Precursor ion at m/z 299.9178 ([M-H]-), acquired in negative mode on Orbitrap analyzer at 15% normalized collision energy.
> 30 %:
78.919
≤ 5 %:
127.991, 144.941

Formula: C9H5BrClN3O2
Diagnostic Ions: 78.919 = bromide
Rdbe: 8
Class: Pyrazolylpyridines
Smiles: O=C(O)c1cc(Br)nn1-c1ncccc1Cl
